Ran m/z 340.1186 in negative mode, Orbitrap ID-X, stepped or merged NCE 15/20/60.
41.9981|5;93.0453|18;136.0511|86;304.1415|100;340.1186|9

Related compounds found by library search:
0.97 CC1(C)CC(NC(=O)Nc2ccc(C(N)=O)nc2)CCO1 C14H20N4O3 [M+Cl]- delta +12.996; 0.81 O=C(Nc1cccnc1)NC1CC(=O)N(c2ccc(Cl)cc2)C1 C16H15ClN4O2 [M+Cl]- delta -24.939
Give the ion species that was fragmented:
[M+Cl]-
Possible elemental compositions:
C14H19N5O3 (+1.3 ppm), C12H21F2N5S (+2.1 ppm), C14H27NO2S2 (+2.9 ppm), C9H20ClN9O (+4.1 ppm); 10 CHNOPSFCl formulas within 5 ppm
What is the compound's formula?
C14H19N5O3
What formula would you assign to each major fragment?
304.1415 C14H18N5O3-, 136.0511 C6H6N3O-, 93.0453 C5H5N2-
What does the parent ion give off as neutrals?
ClH (hydrogen chloride) to 304.1415
Connectivity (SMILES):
CCC(=O)N1CCC(NC(=O)Nc2ccc(C(N)=O)nc2)C1
Putative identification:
5-{[(1-propanoylpyrrolidin-3-yl)carbamoyl]amino}pyridine-2-carboxamide
